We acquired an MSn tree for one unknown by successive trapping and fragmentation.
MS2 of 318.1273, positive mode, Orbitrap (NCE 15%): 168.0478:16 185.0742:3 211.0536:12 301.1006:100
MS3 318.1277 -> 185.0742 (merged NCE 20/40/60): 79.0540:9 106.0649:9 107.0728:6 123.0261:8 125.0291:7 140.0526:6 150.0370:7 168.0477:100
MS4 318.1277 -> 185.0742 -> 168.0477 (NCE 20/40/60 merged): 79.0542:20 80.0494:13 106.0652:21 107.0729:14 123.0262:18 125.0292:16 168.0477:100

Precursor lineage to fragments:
C16H20N3O2S+ -(C8H7NO)-> C8H13N2OS+ -(H3N)-> C8H10NOS+
ADDUCT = [M+H]+
FORMULA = C16H19N3O2S
SMILES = CCc1c(C)sc(NC(=O)Nc2ccc(C)cc2)c1C(N)=O
NAME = 4-ethyl-5-methyl-2-[(4-toluidinocarbonyl)amino]thiophene-3-carboxamide
